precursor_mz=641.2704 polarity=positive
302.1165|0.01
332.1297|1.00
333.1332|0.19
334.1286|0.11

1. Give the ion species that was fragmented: [2M+Na]+
2. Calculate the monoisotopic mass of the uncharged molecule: 309.1399
3. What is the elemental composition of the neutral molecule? C16H23NO3S
4. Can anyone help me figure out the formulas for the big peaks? 332.1297 C16H23NNaO3S+
5. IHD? 6
6. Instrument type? Bruker timsTOF Pro 2
7. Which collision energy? 60 eV
8. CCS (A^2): 249.0
